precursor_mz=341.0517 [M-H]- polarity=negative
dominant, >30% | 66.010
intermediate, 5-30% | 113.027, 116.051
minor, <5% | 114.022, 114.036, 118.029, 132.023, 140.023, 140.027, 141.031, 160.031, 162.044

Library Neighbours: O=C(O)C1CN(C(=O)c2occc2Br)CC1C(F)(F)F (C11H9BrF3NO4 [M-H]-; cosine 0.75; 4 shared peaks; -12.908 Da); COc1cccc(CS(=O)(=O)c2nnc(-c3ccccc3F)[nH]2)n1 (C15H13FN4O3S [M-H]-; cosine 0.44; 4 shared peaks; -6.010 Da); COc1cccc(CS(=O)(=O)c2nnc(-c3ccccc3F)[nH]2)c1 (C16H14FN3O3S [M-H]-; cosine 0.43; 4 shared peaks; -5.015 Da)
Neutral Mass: 342.0587
Candidate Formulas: C9H16F5N2O2PS (-0.1 ppm), C16H11FN4O2S (+0.9 ppm), C15H16ClFN2O2S (-4.5 ppm), C15H15FO6S (+4.8 ppm), C13H15FN4O2S2 (-9.0 ppm); 124 CHNOPSFCl formulas within 10 ppm
Formula: C16H11FN4O2S
Precursor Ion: C16H10FN4O2S-
Fragments: 141.031 C8H3N3-, 116.051 C8H6N-, 66.010 C2N3-
Smiles: c1ccc(CS(=O)(=O)c2nnc(-c3ccccc3F)[nH]2)c(C#N)c1
Instrument: Bruker timsTOF Pro 2
Collision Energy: 60 eV
Ccs: 174.9
